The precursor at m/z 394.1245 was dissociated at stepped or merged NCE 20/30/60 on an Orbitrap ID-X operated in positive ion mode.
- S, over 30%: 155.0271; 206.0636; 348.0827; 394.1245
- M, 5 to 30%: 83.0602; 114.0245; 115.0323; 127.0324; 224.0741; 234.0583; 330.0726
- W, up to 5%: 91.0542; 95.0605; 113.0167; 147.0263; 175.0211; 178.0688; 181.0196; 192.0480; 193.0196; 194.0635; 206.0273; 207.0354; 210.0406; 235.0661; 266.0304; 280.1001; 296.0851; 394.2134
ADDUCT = [M+H]+
CANDIDATE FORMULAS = C13H23F3NO7P (+2.0 ppm), C18H23N3O3S2 (-2.2 ppm), C18H26ClF2NS2 (+2.3 ppm), C10H25ClFN7O2S2 (-2.9 ppm); 71 CHNOPSFCl formulas within 5 ppm
FORMULA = C18H23N3O3S2
FRAGMENTS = 348.0827 C16H18N3O2S2+; 330.0726 C16H16N3OS2+; 234.0583 C12H12NO2S+; 224.0741 C11H14NO2S+; 206.0636 C11H12NOS+; 155.0271 C6H7N2OS+; 127.0324 C5H7N2S+; 83.0602 C4H7N2+
SMILES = CCOC(=O)c1c(NC(=O)CSc2nccn2C)sc2c1CCCCC2
